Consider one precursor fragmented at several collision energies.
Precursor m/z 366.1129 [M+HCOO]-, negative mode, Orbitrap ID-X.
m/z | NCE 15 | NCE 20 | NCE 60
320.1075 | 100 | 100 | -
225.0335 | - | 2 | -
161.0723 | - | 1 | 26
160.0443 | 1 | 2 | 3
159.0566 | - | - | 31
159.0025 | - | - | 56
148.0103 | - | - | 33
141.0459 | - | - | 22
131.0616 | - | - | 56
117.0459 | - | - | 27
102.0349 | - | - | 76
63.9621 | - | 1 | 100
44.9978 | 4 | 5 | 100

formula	C15H19N3O3S
smiles	N#Cc1ccc(S(=O)(=O)N2CCCC3CC32)c(NCCO)c1
